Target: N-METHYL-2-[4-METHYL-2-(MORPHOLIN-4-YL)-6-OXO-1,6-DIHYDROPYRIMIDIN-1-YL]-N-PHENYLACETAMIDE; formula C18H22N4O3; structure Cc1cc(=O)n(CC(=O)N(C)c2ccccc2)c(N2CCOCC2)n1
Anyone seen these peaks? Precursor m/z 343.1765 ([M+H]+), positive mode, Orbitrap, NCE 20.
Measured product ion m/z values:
major [over 30%] | 236.103 [C11H14N3O3+] / 343.176 [C18H23N4O3+]
moderate [5 to 30%] | 196.108 [C9H14N3O2+] / 208.108 [C10H14N3O2+]
minor [up to 5%] | 148.075 [C9H10NO+] / 178.098 [C9H12N3O+]
